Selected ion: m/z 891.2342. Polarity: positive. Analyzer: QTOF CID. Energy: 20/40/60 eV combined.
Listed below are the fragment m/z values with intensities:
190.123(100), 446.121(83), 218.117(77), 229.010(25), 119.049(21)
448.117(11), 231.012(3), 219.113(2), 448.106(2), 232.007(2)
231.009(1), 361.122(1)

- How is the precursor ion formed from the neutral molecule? [2M+H]+
- Top-ranked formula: C21H23N3O4S2
- Translate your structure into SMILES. Cc1cccc(C(=O)NC(C(=O)Nc2nc3ccc(S(C)(=O)=O)cc3s2)C(C)C)c1
